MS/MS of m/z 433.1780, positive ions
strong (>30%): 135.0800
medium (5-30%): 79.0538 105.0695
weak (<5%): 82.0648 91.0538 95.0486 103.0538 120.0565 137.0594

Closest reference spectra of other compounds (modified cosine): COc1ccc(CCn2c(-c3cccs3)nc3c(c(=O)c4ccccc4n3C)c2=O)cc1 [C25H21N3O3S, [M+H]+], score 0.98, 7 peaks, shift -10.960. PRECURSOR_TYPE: [M+H]+. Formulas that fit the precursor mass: C20H30FO7P (-1.4 ppm), C16H26F5N4O2P (-1.5 ppm), C22H28N2O5S (-2.7 ppm), C24H30FO2PS (+4.4 ppm); 94 CHNOPSFCl formulas within 5 ppm. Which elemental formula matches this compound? C22H28N2O5S. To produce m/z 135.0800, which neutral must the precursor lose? C13H18N2O4S. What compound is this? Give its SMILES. COc1ccc(CCS(=O)(=O)NCC2CCN(C(=O)Oc3ccccc3)CC2)cc1. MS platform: Orbitrap ID-X. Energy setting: 60% (normalized).
